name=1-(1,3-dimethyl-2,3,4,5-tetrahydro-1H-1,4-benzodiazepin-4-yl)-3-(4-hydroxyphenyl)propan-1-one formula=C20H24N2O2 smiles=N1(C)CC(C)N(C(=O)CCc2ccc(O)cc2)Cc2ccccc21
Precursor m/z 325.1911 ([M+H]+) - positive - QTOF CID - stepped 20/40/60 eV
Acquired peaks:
77.0386:10 [C6H5+]  79.0543:3 [C6H7+]  91.0543:5 [C7H7+]  100.0760:11 [C5H10NO+]  106.0654:4 [C7H8N+]  107.0494:100 [C7H7O+]  118.0654:5 [C8H8N+]  120.0812:8 [C8H10N+]  121.0885:8 [C8H11N+]  130.0656:3 [C9H8N+]  132.0810:4 [C9H10N+]  134.0969:21 [C9H12N+]  144.0812:19 [C10H10N+]  145.0888:36 [C10H11N+]  148.1125:12 [C10H14N+]  160.1127:84 [C11H14N+]  176.1316:8 [C11H16N2+]  177.1391:26 [C11H17N2+]  206.1182:69 [C12H16NO2+]  325.1915:58 [C20H25N2O2+]
